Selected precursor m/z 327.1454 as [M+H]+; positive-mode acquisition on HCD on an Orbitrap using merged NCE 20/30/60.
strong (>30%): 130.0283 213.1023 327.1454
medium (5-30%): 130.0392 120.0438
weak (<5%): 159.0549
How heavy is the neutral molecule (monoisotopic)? 326.1379. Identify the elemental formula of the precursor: C17H19N4O3+. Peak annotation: 213.1023 C13H13N2O+; 130.0283 C8H4NO+; 120.0438 C7H6NO+. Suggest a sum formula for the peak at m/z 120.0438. C7H6NO+. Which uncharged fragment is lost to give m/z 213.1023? C4H6N2O2. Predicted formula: C17H18N4O3. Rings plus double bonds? 11. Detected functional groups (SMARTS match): amide, nitrile, benzene ring, piperidine. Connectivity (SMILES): Cc1noc(COC2CCCN(C(=O)c3ccc(C#N)cc3)C2)n1. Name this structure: 4-{3-[(3-METHYL-1,2,4-OXADIAZOL-5-YL)METHOXY]PIPERIDINE-1-CARBONYL}BENZONITRILE.
